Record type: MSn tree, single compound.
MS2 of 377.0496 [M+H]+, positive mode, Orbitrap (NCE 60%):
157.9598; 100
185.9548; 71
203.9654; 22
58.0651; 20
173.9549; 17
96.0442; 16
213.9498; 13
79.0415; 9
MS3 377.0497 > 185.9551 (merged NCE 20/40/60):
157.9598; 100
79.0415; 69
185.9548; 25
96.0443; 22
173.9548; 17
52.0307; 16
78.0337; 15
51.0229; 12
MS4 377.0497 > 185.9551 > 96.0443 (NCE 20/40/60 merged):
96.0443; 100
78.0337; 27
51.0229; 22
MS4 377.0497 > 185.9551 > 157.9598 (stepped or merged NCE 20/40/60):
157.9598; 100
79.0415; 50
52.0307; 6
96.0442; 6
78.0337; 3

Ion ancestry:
C17H18BrN2O3+ -(C11H13NO2)-> C6H5BrNO+ -(CO)-> C5H5BrN+
formula	C17H17BrN2O3
smiles	CC1CN(C(=O)Cn2cc(Br)ccc2=O)Cc2ccccc2O1
